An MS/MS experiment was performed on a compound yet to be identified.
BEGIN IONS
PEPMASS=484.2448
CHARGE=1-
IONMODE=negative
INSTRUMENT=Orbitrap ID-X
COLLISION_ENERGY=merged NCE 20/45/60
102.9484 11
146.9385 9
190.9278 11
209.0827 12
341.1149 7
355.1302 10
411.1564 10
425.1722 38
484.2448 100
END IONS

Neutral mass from [M-H]-: 484.2448 + 1.0073 = 485.2521 Da.
5 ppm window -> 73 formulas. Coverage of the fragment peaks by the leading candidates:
C22H39F4N3S2 -0.2 ppm, 66%
C24H37F2N3O3S -0.6 ppm, 66%
C27H31N7O2 -3.8 ppm, 72%
The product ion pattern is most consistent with C27H31N7O2 (mass error -3.8 ppm, RDBE 16).
Product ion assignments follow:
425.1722 C24H21N6O2-, loss of C3H9N
411.1564 C23H19N6O2-, loss of C4H11N
355.1302 C20H15N6O-, loss of C7H15NO
209.0827 C12H9N4-, loss of C15H21N3O2
Which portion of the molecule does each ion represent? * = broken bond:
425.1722 *CN(C)c1cc(OC)c(Nc2nccc(-c3c[nH]c4ccccc34)n2)cc1NC(=O)C=C
411.1564 *N(C)c1cc(OC)c(Nc2nccc(-c3c[nH]c4ccccc34)n2)cc1NC(=O)C=C
355.1302 *Nc1cc(Nc2nccc(-c3c[nH]c4ccccc34)n2)c(OC)cc1N(*)C
209.0827 *Nc1nccc(-c2c[nH]c3ccccc23)n1
The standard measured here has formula C27H31N7O2 and structure c12ccccc1c(-c1ccnc(Nc3cc(NC(=O)C=C)c(N(C)CCN(C)C)cc3OC)n1)c[nH]2.
Compound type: Benzenoids > Benzene and substituted derivatives > Anilides
